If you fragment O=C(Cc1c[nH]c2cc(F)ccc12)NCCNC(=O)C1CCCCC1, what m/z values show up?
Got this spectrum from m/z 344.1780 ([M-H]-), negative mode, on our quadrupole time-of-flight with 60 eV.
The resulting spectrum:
>30%: [146.040 [C9H5FN-]	148.056 [C9H7FN-]]
5-30%: [169.133 [C9H17N2O-]]
<5%: [130.072 [C5H10N2O2-]	283.150]
Ion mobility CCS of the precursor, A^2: 188.1
